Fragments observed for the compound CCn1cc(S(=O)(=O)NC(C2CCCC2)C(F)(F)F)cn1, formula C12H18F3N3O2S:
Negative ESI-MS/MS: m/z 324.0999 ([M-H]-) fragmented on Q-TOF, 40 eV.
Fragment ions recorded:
<pre>
(159.023 100%) <C5H7N2O2S->
(254.097 79%) <C11H16N3O2S->
(95.062 70%)
(68.997 67%) <CF3->
(226.065 3%) <C9H12N3O2S->
(158.015 3%)
</pre>
Collision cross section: 168.2
